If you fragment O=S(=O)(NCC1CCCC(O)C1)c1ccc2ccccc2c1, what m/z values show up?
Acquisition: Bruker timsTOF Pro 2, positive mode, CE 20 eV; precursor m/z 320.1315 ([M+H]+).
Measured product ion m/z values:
67.057:3 93.072:3 95.086:100 112.113:6 113.097:6 127.055:24 155.060:2 191.016:93 193.011:4 208.042:46 220.042:11 220.048:6 302.122:15 320.132:9
CCS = 177.2
